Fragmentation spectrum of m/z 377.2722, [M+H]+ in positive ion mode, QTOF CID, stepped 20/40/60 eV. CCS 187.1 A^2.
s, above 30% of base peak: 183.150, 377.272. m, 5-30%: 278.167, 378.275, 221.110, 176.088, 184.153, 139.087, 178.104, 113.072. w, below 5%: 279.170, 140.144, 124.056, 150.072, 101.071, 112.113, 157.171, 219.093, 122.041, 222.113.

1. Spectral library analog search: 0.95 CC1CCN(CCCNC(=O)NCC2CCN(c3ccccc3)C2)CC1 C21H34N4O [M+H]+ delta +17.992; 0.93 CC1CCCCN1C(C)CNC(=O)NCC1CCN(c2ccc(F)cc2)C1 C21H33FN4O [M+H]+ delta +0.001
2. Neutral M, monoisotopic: 376.2638
3. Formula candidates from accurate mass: C18H34F2N4O2 (-0.2 ppm), C21H33FN4O (+2.9 ppm), C22H42Cl2 (-3.8 ppm); 21 CHNOPSFCl formulas within 10 ppm
4. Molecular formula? C21H33FN4O
5. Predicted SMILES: CC1CCCCN1CCCNC(=O)NCC1CCN(c2ccc(F)cc2)C1
